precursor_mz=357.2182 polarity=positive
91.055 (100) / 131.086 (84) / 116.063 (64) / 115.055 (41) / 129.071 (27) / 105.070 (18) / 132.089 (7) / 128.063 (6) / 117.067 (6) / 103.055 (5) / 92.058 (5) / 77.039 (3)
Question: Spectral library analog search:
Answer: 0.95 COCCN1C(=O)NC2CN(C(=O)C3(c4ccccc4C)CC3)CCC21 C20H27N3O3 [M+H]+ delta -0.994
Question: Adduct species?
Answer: [M+H]+
Question: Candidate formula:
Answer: C21H28N2O3
Question: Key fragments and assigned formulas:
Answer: 131.086 C10H11+, 129.071 C10H9+, 128.063 C10H8+, 116.063 C9H8+, 115.055 C9H7+, 105.070 C8H9+, 103.055 C8H7+, 91.055 C7H7+
Question: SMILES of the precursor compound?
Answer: O=C(N1CCC(C2CCC(C(N)=O)O2)CC1)C1(c2cccc(C)c2)CC1
Question: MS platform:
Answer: Bruker timsTOF Pro 2
Question: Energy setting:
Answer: 60 eV
Question: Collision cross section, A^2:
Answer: 182.7
